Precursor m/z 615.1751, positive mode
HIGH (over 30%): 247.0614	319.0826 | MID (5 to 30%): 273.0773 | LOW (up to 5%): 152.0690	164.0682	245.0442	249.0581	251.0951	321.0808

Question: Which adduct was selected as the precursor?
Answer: [2M+Na]+
Question: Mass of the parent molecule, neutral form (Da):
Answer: 296.0928
Question: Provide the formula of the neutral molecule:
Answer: C14H17ClN2O3
Question: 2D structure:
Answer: c1(N2CCC(N(C)C(C)C(=O)O)C2=O)ccccc1Cl
Question: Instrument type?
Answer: Bruker timsTOF Pro 2
Question: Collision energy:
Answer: 60 eV
Question: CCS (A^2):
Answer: 226.8
